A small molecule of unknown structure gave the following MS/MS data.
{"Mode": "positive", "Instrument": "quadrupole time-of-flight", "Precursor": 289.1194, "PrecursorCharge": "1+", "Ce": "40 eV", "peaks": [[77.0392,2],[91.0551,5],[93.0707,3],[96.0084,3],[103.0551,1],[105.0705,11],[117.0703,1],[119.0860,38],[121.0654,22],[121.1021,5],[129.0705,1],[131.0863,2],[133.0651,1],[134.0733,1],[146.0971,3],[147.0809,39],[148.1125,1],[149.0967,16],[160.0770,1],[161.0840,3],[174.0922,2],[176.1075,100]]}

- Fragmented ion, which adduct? [M+H]+
- Assigned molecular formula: C15H16N2O4
- Enter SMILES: Cc1ccc2c(c1)CN(Cc1nc(C(=O)O)co1)CCO2
- Give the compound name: 2-[(7-methyl-2,3,4,5-tetrahydro-1,4-benzoxazepin-4-yl)methyl]-1,3-oxazole-4-carboxylic acid
